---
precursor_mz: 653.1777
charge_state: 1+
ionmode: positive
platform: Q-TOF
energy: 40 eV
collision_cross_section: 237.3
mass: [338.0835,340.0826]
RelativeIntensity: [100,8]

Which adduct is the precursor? [2M+Na]+
Proposed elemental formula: C14H18FNO4S
What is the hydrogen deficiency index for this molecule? 6
